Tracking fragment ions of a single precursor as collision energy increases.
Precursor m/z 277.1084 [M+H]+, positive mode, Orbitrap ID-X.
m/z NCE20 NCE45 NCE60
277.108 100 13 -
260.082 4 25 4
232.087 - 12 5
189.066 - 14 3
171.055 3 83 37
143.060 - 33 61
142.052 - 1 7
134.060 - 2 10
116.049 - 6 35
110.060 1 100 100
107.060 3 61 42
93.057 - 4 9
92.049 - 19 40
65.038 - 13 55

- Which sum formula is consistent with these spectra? C16H12N4O
- Give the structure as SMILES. O=c1c2[nH]c3ccccc3c2cnn1Cc1ccccn1
